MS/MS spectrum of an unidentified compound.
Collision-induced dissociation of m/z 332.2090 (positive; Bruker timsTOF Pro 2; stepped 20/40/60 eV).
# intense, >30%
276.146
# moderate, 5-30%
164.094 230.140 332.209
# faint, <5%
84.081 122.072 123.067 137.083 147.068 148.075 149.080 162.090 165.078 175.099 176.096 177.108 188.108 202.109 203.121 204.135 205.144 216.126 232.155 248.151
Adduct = [M+H]+
Formula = C17H25N5O2
Smiles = C(C)c1cc(N2CCCCC2C(=O)OC(C)(C)C)n2ncnc2n1
